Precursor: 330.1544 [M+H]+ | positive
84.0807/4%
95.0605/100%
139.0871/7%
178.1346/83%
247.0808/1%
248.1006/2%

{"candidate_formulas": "C9H24FN7OS2 (+1.0 ppm), C10H24ClN5O5 (+1.6 ppm), C9H24N5O6P (+2.1 ppm), C14H18F3N5O (+2.4 ppm), C14H24ClN5S (+9.2 ppm); 39 CHNOPSFCl formulas within 10 ppm", "formula": "C14H18F3N5O", "smiles": "Cn1nccc1CN1CCCCC1c1nnc(CC(F)(F)F)o1", "instrument": "Bruker timsTOF Pro 2", "collision_energy": "20/40/60 eV combined", "ccs": "165.6"}
